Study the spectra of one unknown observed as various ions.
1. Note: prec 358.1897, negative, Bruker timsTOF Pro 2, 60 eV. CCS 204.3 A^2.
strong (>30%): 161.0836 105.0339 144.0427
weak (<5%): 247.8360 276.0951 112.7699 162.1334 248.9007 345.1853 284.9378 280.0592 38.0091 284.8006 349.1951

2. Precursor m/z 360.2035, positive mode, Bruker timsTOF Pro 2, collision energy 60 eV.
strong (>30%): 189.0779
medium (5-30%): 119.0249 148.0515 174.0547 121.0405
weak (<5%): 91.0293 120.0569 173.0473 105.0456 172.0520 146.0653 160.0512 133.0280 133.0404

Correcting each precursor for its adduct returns 359.1970 from 358.1897 as [M-H]-; 359.1962 from 360.2035 as [M+H]+.
What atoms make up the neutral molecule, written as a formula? C18H25N5O3
What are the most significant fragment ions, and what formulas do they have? from the [M-H]- precursor, 161.0836 C8H9N4-
Report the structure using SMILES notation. Cc1nn(C)c2ncc(NC(=O)N3CC(C)OC4(CCOCC4)C3)cc12
